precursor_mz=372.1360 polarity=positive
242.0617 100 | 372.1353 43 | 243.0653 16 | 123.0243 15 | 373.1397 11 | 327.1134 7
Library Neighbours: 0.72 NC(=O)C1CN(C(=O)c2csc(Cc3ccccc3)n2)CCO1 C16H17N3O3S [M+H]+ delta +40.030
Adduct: [M+H]+
Formula: C19H18FN3O4
Neutral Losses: CH3NO (formamide (or NH3 + CO)) to 327.1134
Smiles: NC(=O)C1CN(C(=O)c2cccc(NC(=O)c3ccc(F)cc3)c2)CCO1
Instrument: Bruker timsTOF Pro 2
Collision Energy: 20 eV
Ccs: 189.9
